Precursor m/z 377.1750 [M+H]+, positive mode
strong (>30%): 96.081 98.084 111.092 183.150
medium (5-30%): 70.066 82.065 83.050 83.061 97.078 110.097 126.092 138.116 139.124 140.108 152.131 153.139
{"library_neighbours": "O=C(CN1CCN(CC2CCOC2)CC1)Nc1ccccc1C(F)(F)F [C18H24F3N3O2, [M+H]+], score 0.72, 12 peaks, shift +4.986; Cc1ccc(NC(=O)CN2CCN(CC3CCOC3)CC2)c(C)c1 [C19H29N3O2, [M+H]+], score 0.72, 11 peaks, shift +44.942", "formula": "C19H25ClN4O2", "precursor_ion": "C19H26ClN4O2+", "smiles": "Clc1cccc(-c2noc(CCN3CCN(C4CCOCC4)CC3)n2)c1", "instrument": "Bruker timsTOF Pro 2", "collision_energy": "60 eV", "ccs": "189.4"}
